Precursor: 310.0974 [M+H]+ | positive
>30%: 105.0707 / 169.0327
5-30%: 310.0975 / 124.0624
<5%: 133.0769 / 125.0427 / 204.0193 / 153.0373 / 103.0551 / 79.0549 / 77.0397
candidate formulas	C12H21ClNO4P (+1.5 ppm), C12H15N5O3S (+1.8 ppm), C13H16N3O4P (+7.4 ppm), C15H17FNO3P (-9.3 ppm); 50 CHNOPSFCl formulas within 10 ppm
formula	C12H15N5O3S
smiles	CNC(=O)c1nn[nH]c1NS(=O)(=O)c1ccc(C)cc1C
instrument	Bruker timsTOF Pro 2
collision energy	20 eV
ccs	164.7
